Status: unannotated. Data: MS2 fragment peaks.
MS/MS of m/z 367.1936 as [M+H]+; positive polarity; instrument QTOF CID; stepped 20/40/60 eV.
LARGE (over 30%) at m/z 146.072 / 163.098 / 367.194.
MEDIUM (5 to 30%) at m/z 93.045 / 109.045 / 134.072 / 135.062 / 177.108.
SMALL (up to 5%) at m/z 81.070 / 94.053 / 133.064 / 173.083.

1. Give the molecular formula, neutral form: C21H23FN4O
2. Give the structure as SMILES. O=C(NCCc1nnc2ccccn12)C1(c2cccc(F)c2)CCCCC1
